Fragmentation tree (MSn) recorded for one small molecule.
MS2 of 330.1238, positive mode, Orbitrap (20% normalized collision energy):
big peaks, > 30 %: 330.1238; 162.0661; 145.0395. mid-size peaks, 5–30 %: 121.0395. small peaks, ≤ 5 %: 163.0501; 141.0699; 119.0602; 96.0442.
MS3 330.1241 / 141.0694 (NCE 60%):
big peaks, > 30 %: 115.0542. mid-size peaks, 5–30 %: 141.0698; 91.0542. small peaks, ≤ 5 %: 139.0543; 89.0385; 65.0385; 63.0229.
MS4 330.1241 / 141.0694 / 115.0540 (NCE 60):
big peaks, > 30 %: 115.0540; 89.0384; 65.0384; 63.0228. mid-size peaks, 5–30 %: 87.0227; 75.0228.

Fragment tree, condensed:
C20H16N3O2+, minus C9H7N3O2 gives C11H9+, minus C2H2 gives C9H7+
adduct	[M+H]+
formula	C20H15N3O2
name	2-(NAPHTHALEN-1-YL)-N-[3-(PYRIDIN-2-YL)-1,2-OXAZOL-5-YL]ACETAMIDE
smiles	N(C(=O)Cc1cccc2ccccc12)c1cc(-c2ccccn2)no1
